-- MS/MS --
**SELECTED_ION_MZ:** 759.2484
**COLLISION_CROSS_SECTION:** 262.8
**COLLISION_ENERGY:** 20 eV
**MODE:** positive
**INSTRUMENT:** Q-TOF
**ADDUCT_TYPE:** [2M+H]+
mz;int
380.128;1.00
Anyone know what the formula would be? C17H21N3O5S.
